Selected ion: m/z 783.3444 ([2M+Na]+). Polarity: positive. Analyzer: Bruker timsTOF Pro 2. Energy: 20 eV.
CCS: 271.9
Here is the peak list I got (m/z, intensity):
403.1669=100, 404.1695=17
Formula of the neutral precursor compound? C19H28N2O4S.
